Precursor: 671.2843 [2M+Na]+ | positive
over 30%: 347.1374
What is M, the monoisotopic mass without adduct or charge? 324.1474. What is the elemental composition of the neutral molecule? C19H20N2O3. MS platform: Bruker timsTOF Pro 2. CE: 40 eV. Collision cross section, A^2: 264.1.
